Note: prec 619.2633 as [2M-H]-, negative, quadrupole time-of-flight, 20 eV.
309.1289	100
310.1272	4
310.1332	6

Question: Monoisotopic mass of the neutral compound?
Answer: 310.1351
Question: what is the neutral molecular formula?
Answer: C15H22N2O3S
Question: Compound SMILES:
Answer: CC(C)(C)c1ncc(C(=O)NC2(C(=O)O)CCCCC2)s1
